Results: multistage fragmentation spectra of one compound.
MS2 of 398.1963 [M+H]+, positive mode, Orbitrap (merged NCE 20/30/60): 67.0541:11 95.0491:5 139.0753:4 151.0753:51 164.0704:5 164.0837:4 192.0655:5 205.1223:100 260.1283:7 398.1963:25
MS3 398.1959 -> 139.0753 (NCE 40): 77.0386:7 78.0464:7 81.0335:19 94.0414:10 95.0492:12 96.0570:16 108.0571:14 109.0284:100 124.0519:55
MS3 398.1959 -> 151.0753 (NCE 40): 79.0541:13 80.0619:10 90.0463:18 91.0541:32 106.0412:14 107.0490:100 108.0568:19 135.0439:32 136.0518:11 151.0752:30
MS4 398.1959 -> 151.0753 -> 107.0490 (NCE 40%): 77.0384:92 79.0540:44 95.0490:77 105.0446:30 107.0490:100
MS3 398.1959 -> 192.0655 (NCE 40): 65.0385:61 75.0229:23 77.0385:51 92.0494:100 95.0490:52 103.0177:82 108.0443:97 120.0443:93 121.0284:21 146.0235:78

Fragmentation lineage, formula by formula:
C23H28NO5+ -(C15H17NO3)-> C8H11O2+
C23H28NO5+ -(C14H17NO3)-> C9H11O2+ -(C2H4O)-> C7H7O+
C23H28NO5+ -(C13H18O2)-> C10H10NO3+
Question: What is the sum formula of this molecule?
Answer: C23H27NO5
Question: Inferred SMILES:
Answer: CCOC(=O)c1ccc(NC(=O)C2(c3ccc(OC)c(OC)c3)CCCC2)cc1
